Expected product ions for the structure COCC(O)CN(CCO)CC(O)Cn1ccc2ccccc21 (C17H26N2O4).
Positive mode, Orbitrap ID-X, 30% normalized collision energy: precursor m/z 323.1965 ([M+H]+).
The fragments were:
88.075,11
130.065,16
132.080,100
144.080,7
146.096,3
156.080,6
158.096,3
162.112,9
170.096,3
174.091,3
176.107,5
323.196,18
